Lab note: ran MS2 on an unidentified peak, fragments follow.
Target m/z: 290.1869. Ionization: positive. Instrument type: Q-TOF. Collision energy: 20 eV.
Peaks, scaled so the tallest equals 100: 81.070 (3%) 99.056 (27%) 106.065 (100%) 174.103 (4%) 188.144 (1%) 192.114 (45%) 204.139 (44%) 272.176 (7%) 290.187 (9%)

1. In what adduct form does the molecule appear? [M+H]+
2. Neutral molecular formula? C16H23N3O2
3. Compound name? 4-methyl-N-{2-[(2-oxoimidazolidin-1-yl)methyl]phenyl}pentanamide
4. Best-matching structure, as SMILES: CC(C)CCC(=O)Nc1ccccc1CN1CCNC1=O
